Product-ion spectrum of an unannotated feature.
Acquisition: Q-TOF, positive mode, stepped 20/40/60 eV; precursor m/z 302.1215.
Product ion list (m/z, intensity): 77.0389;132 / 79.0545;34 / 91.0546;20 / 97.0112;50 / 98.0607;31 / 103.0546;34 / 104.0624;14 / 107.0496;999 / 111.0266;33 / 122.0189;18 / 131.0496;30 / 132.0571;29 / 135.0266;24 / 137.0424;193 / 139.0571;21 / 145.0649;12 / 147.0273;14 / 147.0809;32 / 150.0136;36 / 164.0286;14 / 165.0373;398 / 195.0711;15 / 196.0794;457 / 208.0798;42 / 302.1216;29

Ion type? [M+H]+. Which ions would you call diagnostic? 107.0496 = hydroxybenzyl; 77.0389 = phenyl. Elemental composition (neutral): C17H19NO2S. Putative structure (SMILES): c1cc(O)ccc1CN(C)C(=O)C1CC1c1sccc1C.
